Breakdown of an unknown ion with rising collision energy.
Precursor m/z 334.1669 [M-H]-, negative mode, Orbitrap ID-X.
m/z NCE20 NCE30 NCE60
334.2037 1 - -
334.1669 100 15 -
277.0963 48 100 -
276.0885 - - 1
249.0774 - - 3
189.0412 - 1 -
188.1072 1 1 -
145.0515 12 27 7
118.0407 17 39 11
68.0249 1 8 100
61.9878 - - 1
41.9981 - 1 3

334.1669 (C19H20N5O-) is most intense at low collision energy but is overtaken by 68.0249 (C2H2N3-) at high collision energy.
1. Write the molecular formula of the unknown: C19H21N5O
2. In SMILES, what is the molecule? CC(C)(C)C(NC(=O)c1ccnc(-n2cncn2)c1)c1ccccc1
